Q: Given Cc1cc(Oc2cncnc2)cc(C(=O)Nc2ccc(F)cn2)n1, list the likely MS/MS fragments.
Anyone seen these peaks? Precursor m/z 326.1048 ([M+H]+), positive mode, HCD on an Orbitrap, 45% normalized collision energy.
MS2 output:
mz,intensity
114.035,10
131.060,2
158.048,5
159.055,67
186.066,13
188.082,3
204.077,100
308.094,7
